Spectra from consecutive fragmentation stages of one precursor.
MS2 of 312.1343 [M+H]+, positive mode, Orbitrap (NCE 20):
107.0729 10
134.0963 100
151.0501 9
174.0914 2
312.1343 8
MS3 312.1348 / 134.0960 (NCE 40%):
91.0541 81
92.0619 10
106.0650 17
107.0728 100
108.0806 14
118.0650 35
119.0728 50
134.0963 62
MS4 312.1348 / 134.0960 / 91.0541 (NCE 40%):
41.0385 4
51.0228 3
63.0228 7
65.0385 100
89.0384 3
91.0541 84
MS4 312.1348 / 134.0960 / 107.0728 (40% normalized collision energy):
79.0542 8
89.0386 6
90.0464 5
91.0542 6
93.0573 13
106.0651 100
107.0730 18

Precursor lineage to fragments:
C17H18N3O3+, minus C8H6N2O3 gives C9H12N+, minus C2H5N gives C7H7+
C17H18N3O3+, minus C8H6N2O3 gives C9H12N+, minus C2H3 gives C7H9N+
1. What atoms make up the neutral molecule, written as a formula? C17H17N3O3
2. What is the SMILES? Cc1cccc(NC2CCN(c3cccc([N+](=O)[O-])c3)C2=O)c1
